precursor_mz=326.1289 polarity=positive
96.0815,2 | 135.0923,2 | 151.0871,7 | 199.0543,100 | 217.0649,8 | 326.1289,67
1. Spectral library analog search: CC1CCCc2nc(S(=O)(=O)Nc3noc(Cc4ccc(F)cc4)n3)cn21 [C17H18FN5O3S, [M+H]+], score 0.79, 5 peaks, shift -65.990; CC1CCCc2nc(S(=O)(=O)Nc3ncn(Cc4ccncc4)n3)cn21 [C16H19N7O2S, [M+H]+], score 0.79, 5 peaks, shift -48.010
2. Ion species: [M+H]+
3. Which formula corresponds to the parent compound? C13H19N5O3S
4. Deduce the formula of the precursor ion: C13H20N5O3S+
5. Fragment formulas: 199.0543 C8H11N2O2S+
6. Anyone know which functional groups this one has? sulfonamide, imidazole
7. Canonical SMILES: C1CCc2nc(S(=O)(=O)Nc3noc(C(C)C)n3)cn2C1C
8. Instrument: Bruker timsTOF Pro 2
9. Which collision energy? 20 eV
10. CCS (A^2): 178.4
